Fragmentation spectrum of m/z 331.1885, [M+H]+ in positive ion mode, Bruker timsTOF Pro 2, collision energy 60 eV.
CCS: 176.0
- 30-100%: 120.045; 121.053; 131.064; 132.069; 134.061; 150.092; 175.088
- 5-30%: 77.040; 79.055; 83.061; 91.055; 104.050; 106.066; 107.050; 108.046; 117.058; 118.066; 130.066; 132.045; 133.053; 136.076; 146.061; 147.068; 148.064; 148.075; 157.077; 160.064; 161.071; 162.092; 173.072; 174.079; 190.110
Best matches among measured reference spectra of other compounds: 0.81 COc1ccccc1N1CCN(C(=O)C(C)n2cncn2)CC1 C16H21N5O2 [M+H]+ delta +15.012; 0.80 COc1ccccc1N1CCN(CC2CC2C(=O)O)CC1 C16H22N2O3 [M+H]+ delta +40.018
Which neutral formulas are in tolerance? C10H28Cl2N8 (-0.5 ppm), C16H22N6O2 (+2.4 ppm), C18H28F2OS (-5.1 ppm), C11H22F4N6O (+6.4 ppm); 38 CHNOPSFCl formulas within 10 ppm
Formula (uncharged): C16H22N6O2
Telltale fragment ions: 77.040 = phenyl
Write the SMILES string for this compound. CCc1nnnn1CC(=O)N1CCN(c2ccccc2OC)CC1
Identify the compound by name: 2-(5-ethyl-1H-1,2,3,4-tetrazol-1-yl)-1-[4-(2-methoxyphenyl)piperazin-1-yl]ethan-1-one
